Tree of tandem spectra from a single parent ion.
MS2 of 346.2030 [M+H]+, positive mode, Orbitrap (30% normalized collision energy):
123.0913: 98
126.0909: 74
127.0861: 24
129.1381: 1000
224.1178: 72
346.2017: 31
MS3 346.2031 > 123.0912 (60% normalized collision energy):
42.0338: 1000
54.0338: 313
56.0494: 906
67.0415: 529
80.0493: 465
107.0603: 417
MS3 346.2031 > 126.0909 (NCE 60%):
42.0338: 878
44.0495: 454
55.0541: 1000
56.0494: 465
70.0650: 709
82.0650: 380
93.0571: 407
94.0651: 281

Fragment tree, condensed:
C18H25FN5O+ -(C11H14FN3O)-> C7H11N2+
C18H25FN5O+ -(C11H13FN4)-> C7H12NO+
formula	C18H24FN5O
smiles	CCN1CCCN(C(=O)Nc2cnn(-c3ccccc3F)c2C)CC1
